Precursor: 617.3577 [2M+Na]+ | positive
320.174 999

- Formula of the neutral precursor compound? C18H23N3O
- Major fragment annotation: 320.174 C18H23N3NaO+
- MS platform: Bruker timsTOF Pro 2
- Collision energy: 60 eV
- CCS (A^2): 253.6
